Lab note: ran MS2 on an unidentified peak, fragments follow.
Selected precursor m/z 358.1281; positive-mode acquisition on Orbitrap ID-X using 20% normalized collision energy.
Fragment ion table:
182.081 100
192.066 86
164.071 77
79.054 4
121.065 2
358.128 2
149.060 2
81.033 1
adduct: [M+H]+
neutral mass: 357.1212
precursor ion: C19H20NO6+
fragments: 192.066 C10H10NO3+; 182.081 C9H12NO3+; 164.071 C9H10NO2+; 79.054 C6H7+
formula: C19H19NO6
rdbe: 11
groups: ester; imide; ketone; methoxy; benzene ring
smiles: COc1ccc(C(=O)COC(=O)CN2C(=O)C3CC=CCC3C2=O)cc1
